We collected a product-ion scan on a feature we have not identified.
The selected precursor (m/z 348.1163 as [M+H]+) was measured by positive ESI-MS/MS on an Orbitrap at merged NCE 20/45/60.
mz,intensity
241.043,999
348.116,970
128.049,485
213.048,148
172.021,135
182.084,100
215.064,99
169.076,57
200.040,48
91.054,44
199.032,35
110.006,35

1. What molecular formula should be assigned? C20H17N3OS
2. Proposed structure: Cc1ccccc1NC(=O)c1cc2c(C)nn(-c3ccccc3)c2s1
